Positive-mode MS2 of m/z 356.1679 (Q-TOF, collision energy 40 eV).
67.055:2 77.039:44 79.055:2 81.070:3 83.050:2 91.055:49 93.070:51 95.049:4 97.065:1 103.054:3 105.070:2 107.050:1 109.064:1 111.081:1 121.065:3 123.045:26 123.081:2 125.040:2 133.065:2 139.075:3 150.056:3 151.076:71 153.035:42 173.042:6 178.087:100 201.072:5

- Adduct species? [M+H]+
- Theoretical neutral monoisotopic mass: 355.1595
- Molecular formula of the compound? C18H23F2NO4
- RDBE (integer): 7
- SMILES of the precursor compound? C1CC2(CCO1)CC2C(=O)NCc1cccc(OCC)c1OC(F)F
